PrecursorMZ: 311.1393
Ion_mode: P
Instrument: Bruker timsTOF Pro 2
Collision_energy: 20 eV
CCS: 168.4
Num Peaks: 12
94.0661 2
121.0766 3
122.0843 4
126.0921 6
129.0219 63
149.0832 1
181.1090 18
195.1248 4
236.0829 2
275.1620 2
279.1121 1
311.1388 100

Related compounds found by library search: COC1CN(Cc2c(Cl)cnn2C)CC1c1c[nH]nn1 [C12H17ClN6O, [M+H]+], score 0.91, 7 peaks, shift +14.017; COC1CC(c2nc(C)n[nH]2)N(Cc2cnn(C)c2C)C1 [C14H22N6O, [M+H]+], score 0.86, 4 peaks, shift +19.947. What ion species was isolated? [M+H]+. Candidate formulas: C13H19ClN6O (+3.7 ppm), C13H27ClN2S2 (+5.2 ppm), C18H21ClF2 (+6.6 ppm), C16H17F3N2O (+8.8 ppm); 40 CHNOPSFCl formulas within 10 ppm. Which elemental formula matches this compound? C13H19ClN6O. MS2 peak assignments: 195.1248 C9H15N4O+; 181.1090 C8H13N4O+; 129.0219 C5H6ClN2+; 122.0843 C7H10N2+. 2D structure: COC1CN(Cc2c(Cl)cnn2C)CC1c1cn(C)nn1. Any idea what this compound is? 4-[(3S,4S)-1-[(4-chloro-1-methyl-1H-pyrazol-5-yl)methyl]-4-methoxypyrrolidin-3-yl]-1-methyl-1H-1,2,3-triazole.
